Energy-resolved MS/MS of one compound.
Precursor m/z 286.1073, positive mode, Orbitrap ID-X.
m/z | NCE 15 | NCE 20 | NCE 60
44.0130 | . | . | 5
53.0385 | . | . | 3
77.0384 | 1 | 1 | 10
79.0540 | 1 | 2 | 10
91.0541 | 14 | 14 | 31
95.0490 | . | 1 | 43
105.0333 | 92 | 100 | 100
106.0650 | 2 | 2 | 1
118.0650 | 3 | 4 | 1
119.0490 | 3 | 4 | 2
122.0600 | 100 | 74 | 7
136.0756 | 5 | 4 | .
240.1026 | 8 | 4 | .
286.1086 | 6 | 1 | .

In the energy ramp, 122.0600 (C7H8NO+) starts as the base peak and 105.0333 (C7H5O+) ends as it.
ADDUCT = [M+H]+
FRAGMENTS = 122.0600 C7H8NO+; 105.0333 C7H5O+; 91.0541 C7H7+
FORMULA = C16H15NO4
CLASS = Benzene and substituted derivatives / Benzoic acids and derivatives
SMILES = O=C(NC(c1ccccc1)C(O)C(=O)O)c1ccccc1
